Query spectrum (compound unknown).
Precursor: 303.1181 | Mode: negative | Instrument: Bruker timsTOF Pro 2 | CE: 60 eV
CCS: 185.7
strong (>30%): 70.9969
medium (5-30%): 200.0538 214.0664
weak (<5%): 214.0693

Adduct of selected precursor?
[M-H]-
Neutral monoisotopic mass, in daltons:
304.1245
Which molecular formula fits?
C16H20N2O2S
Compute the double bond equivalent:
8
Proposed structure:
Cc1ccc(-c2nc(C)c(C(C)N(C)CC(=O)O)s2)cc1
